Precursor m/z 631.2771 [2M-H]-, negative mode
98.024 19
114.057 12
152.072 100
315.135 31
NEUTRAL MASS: 316.1423
FORMULA: C17H20N2O4
GROUPS: carboxylic acid, amide, lactam, benzene ring, pyrrolidine
SMILES: C1CN(C(=O)C2CC(=O)N(c3ccc(C)cc3)C2)CC1C(=O)O
INSTRUMENT: Bruker timsTOF Pro 2
COLLISION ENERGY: 60 eV
CCS: 242.3
